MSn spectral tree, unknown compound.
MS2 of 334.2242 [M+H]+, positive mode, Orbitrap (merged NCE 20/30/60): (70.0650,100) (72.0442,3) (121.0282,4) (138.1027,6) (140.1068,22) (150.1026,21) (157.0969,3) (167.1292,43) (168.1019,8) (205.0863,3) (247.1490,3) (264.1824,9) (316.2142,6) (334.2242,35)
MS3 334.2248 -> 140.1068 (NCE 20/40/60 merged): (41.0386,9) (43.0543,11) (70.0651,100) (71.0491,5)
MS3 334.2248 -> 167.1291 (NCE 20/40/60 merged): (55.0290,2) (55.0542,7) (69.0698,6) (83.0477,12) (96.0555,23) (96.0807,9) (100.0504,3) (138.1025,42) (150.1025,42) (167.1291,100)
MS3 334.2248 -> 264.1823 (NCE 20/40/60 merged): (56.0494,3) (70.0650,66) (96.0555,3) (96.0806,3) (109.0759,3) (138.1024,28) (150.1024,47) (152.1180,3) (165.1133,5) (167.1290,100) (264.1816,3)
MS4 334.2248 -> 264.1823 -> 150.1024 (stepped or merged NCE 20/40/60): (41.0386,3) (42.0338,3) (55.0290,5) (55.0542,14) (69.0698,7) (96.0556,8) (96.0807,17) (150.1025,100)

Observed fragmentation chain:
C17H28N5O2+ -(C9H14N4O)-> C8H14NO+
C17H28N5O2+ -(C9H13NO2)-> C8H15N4+
C17H28N5O2+ -(C4H6O)-> C13H22N5O+ -(C5H10N2O)-> C8H12N3+
Q: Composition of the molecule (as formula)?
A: C17H27N5O2
Q: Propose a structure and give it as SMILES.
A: CCCC(=O)N1CCCC1C(=O)NCc1nnc2n1CCCCC2
